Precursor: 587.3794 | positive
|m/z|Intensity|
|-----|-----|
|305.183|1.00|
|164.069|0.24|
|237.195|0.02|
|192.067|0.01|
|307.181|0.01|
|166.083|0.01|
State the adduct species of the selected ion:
[2M+Na]+
Elemental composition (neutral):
C15H26N2O3
What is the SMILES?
CN(C(=O)CN1CCCCC1C(=O)O)C1CCCCC1
Which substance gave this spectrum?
1-{[cyclohexyl(methyl)carbamoyl]methyl}piperidine-2-carboxylic acid
MS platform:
Bruker timsTOF Pro 2
Energy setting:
20/40/60 eV combined
CCS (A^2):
243.5
